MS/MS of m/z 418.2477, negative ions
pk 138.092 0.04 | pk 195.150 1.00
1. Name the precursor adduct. [M+HCOO]-
2. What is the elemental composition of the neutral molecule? C20H31N5O2
3. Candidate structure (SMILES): CC(=O)N1CCN(C(=O)NCc2cnc3n2CCCC3)CC12CCCCC2
4. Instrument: Bruker timsTOF Pro 2
5. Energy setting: 40 eV
6. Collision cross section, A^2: 202.6
